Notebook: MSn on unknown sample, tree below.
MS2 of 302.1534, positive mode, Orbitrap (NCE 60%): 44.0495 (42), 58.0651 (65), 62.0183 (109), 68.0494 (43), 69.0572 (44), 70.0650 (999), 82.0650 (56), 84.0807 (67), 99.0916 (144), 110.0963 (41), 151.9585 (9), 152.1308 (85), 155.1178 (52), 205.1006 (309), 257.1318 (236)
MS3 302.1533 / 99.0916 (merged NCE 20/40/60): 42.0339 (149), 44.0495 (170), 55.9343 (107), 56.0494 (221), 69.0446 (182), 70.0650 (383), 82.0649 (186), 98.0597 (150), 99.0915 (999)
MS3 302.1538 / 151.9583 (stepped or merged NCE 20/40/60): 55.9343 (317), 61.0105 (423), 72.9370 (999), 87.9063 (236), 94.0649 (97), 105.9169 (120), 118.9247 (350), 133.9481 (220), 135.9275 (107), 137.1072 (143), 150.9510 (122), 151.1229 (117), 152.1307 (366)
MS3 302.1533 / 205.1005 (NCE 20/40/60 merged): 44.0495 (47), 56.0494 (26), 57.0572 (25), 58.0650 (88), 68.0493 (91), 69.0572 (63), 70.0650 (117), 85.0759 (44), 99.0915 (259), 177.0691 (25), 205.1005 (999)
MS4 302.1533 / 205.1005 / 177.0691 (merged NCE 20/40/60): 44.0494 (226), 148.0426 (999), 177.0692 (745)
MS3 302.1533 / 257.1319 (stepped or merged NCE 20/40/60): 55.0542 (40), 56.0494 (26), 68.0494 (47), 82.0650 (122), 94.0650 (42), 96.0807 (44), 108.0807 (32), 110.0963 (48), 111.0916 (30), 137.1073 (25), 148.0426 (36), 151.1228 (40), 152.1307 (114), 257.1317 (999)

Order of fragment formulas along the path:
C13H24N3O3S+, minus C8H13NO3S gives C5H11N2+
C13H24N3O3S+, minus C5H7NO gives C8H17N2O2S+, minus C2H4 gives C6H13N2O2S+
C13H24N3O3S+, minus CH3NO gives C12H21N2O2S+
1. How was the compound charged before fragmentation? [M+H]+
2. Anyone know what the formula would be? C13H23N3O3S
3. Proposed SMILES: O=C1NCCCC1N1CCCN(S(=O)(=O)C2CC2)CC1
4. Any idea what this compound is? 3-[4-(cyclopropanesulfonyl)-1,4-diazepan-1-yl]piperidin-2-one
